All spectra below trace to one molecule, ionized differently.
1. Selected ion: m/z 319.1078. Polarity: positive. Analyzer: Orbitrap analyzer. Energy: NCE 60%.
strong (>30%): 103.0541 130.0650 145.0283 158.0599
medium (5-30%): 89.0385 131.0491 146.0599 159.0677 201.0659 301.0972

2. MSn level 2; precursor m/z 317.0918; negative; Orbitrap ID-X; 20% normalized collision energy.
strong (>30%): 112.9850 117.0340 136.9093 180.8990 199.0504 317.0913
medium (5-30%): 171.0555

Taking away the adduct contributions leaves 318.1005 from 319.1078 as [M+H]+; 318.0991 from 317.0918 as [M-H]-.
- what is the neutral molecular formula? C19H14N2O3
- Top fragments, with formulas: from the [M-H]- precursor, 199.0504 C11H7N2O2-, 171.0555 C10H7N2O-, 117.0340 C8H5O-
- What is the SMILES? O=C(NCc1cncc(-c2ccoc2)c1)c1cc2ccccc2o1
